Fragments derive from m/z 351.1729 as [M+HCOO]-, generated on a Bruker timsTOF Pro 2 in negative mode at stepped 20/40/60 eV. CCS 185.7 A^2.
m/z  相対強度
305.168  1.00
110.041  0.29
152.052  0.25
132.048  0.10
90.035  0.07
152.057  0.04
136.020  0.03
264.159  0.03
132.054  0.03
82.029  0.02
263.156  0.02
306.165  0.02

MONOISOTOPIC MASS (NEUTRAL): 306.1744. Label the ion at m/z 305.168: C17H22FN2O2-. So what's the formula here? C17H23FN2O2. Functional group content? amide; benzene ring; aryl fluoride. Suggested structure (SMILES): N(CCCC1CCCC1)C(=O)c1cc(NC(C)=O)ccc1F.
